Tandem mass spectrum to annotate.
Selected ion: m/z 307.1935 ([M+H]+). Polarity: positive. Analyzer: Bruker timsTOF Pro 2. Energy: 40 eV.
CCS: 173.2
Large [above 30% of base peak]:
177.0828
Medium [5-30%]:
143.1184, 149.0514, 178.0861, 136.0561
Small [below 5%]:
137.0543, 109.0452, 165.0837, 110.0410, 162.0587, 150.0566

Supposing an [M+H]+ ion, M works out to 307.1935 - 1.0073 = 306.1862 Da.
Formula: C16H23FN4O, +2.1 ppm, RDBE 7 (one of 15 candidates at 10 ppm).
So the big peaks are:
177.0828 C10H10FN2+, loss of C6H14N2O
149.0514 C8H6FN2+, loss of C8H18N2O
143.1184 C7H15N2O+, loss of C9H9FN2
Annotation: CCNC(=O)CN(CC)Cc1nc2cc(F)ccc2n1CC, C16H23FN4O
